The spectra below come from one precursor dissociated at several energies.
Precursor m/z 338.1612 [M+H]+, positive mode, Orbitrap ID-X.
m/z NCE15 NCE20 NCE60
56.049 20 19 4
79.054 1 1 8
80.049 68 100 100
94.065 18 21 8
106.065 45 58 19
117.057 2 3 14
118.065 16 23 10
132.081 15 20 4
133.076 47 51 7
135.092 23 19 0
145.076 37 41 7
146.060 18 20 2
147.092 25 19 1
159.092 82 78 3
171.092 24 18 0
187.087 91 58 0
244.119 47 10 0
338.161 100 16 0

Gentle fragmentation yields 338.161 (C18H20N5O2+) as the main ion, while stronger fragmentation makes 80.049 (C5H6N+) the main ion.
Fragments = 244.119 C12H14N5O+; 187.087 C11H11N2O+; 147.092 C9H11N2+; 146.060 C9H8NO+; 145.076 C9H9N2+; 135.092 C8H11N2+; 133.076 C8H9N2+; 80.049 C5H6N+
Formula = C18H19N5O2
Name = 1-(3-(4-(phenoxymethyl)-1H-1,2,3-triazol-1-yl)azetidin-1-yl)-2-(1H-pyrrol-1-yl)ethanone
Smiles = O=C(Cn1cccc1)N1CC(n2cc(COc3ccccc3)nn2)C1
